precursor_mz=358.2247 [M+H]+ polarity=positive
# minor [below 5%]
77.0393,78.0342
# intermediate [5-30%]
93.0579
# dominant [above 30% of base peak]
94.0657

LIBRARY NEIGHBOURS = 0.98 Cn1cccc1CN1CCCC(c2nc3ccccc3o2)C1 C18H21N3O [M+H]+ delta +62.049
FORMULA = C19H27N5O2
SMILES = Cn1cccc1CN1CCCC(n2ncc(N3CCOCC3)cc2=O)C1
INSTRUMENT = Bruker timsTOF Pro 2
COLLISION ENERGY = 60 eV
CCS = 190.1
